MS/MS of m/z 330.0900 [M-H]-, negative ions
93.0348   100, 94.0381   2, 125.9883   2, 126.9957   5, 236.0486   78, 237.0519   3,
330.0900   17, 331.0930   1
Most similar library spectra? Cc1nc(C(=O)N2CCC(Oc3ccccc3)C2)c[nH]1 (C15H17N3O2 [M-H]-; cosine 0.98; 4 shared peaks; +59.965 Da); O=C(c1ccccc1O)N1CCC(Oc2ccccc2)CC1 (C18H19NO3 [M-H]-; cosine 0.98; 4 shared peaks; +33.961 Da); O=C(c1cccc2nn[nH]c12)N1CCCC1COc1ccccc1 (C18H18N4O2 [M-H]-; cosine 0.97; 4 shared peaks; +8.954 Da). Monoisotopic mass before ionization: 331.0975. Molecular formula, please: C18H18ClNO3. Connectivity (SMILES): N1(C(=O)c2cc(Cl)ccc2O)CCC(Oc2ccccc2)CC1. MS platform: Bruker timsTOF Pro 2. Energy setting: 20/40/60 eV combined. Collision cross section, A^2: 182.4.
